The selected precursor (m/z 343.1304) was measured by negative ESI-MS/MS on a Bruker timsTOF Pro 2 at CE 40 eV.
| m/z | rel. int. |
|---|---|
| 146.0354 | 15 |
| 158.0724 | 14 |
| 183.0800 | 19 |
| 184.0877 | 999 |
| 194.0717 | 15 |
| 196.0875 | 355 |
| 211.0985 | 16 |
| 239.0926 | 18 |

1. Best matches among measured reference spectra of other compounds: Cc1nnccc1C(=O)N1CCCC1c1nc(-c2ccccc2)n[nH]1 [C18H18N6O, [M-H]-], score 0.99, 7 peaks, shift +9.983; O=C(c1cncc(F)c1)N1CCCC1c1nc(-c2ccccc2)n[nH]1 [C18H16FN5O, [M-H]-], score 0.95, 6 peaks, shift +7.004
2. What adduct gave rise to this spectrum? [M-H]-
3. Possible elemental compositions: C19H16N6O (-2.6 ppm), C10H24N4O7S (+3.2 ppm), C15H30Cl2O2S (+9.6 ppm); 73 CHNOPSFCl formulas within 10 ppm
4. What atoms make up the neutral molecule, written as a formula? C19H16N6O
5. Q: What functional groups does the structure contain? amide; nitrile; benzene ring; pyridine; pyrrolidine
6. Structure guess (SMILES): N#Cc1ccc(C(=O)N2CCCC2c2nc(-c3ccccc3)n[nH]2)nc1
